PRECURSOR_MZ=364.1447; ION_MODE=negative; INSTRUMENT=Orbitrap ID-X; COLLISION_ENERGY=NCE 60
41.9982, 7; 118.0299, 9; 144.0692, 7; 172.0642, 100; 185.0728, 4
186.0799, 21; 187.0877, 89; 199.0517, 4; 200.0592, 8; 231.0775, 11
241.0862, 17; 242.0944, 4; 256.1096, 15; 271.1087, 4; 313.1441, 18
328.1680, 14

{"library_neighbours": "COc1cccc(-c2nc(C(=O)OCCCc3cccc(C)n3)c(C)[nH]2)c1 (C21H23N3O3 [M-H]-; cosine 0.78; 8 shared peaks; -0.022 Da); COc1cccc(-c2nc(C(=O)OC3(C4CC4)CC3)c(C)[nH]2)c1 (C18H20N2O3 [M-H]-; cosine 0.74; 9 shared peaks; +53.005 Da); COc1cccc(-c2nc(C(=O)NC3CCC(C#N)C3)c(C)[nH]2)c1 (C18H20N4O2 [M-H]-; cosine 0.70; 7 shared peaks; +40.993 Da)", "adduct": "[M+Cl]-", "neutral_mass": "329.1739", "candidate_formulas": "C15H30ClF2NS (-0.8 ppm), C16H20FN7 (-3.4 ppm), C10H28ClN7OS (-3.5 ppm), C18H23N3O3 (+4.1 ppm), C16H25F2N3S (+4.8 ppm); 19 CHNOPSFCl formulas within 5 ppm", "formula": "C18H23N3O3", "fragments": "328.1680 C18H22N3O3-, 313.1441 C17H19N3O3-, 256.1096 C14H14N3O2-, 187.0877 C11H11N2O-, 144.0692 C9H8N2-", "groups": "amide; methoxy; benzene ring; morpholine; imidazole", "smiles": "COc1cccc(-c2nc(C(=O)N3CCOCC3(C)C)c(C)[nH]2)c1"}
